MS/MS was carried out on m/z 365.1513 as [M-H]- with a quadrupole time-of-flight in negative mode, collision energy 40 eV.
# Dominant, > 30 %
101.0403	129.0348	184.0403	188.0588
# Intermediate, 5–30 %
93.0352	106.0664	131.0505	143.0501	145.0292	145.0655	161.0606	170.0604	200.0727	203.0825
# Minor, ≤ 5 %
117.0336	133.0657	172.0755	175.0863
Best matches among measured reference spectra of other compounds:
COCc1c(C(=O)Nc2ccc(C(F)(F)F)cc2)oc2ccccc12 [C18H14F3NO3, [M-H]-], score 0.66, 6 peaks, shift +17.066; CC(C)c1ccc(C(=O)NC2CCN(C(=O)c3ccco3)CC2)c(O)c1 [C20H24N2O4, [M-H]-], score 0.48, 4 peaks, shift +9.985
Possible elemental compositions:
C14H28ClN4O3P (-0.5 ppm), C21H22N2O4 (+1.7 ppm), C22H18N6 (-2.0 ppm), C13H26N4O6S (+3.5 ppm), C17H32ClO2PS (+10.0 ppm); 80 CHNOPSFCl formulas within 10 ppm
Q: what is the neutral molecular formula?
C21H22N2O4
Major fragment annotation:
200.0727 C12H10NO2-; 188.0588 C10H8N2O2-; 184.0403 C11H6NO2-; 161.0606 C10H9O2-; 145.0292 C9H5O2-; 129.0348 C9H5O-; 106.0664 C7H8N-; 101.0403 C8H5-
Q: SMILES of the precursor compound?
COCc1c(C(=O)N(C)CC(=O)Nc2ccc(C)cc2)oc2ccccc12
